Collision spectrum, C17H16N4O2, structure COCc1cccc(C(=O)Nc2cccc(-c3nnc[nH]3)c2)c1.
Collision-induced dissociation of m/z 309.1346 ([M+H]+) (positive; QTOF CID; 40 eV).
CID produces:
89.0392|38 C7H5+
121.0653|21 C8H9O+
149.0602|64 C9H9O2+
208.0763|49 C14H10NO+
209.0831|29
222.0915|21 C15H12NO+
235.0865|21
276.1012|100 C16H12N4O+
